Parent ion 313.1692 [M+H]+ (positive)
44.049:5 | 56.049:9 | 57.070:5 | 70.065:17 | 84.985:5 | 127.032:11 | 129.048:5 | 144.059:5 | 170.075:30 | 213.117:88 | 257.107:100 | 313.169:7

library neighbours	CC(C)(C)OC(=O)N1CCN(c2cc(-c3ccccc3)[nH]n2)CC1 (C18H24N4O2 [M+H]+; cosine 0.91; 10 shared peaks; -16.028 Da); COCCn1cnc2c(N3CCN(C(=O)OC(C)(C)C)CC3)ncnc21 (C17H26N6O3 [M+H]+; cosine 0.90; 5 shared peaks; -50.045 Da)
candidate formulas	C14H24N4O2S (-0.2 ppm), C13H26ClFN2O3 (+1.0 ppm), C14H21F5N2 (-1.8 ppm), C16H25ClN2O2 (+4.7 ppm); 14 CHNOPSFCl formulas within 5 ppm
formula	C14H24N4O2S
fragments	257.107 C10H17N4O2S+, 213.117 C9H17N4S+, 170.075 C7H12N3S+, 144.059 C5H10N3S+, 127.032 C5H7N2S+, 84.985 C2HN2S+, 70.065 C4H8N+, 56.049 C3H6N+
diagnostic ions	57.070 = butyl cation
name	tert-butyl 4-[5-(propan-2-yl)-1,3,4-thiadiazol-2-yl]piperazine-1-carboxylate
smiles	CC(C)c1nnc(N2CCN(C(=O)OC(C)(C)C)CC2)s1
instrument	Orbitrap ID-X, MSn scans merged into one pseudo-MS2
collision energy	stepped or merged NCE 15/20/40/60
